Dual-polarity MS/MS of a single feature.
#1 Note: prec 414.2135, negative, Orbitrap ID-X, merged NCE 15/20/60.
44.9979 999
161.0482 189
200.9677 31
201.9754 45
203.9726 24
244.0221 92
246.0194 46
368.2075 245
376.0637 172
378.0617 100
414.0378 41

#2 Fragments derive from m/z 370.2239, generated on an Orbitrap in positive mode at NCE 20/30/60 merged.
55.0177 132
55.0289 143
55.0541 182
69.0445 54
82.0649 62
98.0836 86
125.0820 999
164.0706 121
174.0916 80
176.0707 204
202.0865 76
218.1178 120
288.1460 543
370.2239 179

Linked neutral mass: 369.2153 from 414.2135 as [M+HCOO]-; 369.2166 from 370.2239 as [M+H]+
Formula: C20H27N5O2
Fragments: from the [M+HCOO]- precursor, 368.2075 C20H26N5O2-; 161.0482 C9H7NO2-
Class: Quinolines and derivatives / Quinolones and derivatives
Name: cilostazol
Smiles: O=C1CCc2cc(OCCCCc3nnnn3C3CCCCC3)ccc2N1
